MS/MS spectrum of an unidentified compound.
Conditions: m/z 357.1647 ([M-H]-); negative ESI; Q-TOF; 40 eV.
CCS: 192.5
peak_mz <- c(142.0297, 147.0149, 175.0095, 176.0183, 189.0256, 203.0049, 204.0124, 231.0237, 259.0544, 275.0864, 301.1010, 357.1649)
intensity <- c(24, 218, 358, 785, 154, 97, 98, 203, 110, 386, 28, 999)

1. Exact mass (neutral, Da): 358.1715
2. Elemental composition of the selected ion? C20H25N2O2S-
3. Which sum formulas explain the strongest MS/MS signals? 275.0864 C14H15N2O2S-, 259.0544 C13H11N2O2S-, 204.0124 C10H6NO2S-, 203.0049 C10H5NO2S-, 176.0183 C9H6NOS-, 175.0095 C9H5NOS-, 147.0149 C8H5NS-
4. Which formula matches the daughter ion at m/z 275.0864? C14H15N2O2S-
5. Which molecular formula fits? C20H26N2O2S
6. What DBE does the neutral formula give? 9
7. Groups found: amide, pyridine, thiophene
8. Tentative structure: c1ccsc1-c1ccc(C(=O)N(CC(C)C)C2CCCCC2)c(=O)[nH]1
